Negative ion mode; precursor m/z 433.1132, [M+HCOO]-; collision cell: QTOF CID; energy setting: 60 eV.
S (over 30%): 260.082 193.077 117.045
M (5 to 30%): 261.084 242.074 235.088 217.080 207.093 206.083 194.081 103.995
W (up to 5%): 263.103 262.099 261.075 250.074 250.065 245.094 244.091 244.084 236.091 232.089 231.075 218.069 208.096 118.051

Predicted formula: C19H15F3N4O2
Annotated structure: O=C1CN(C(=O)c2ccc(-n3cnc4ccccc43)cc2)CN1CC(F)(F)F
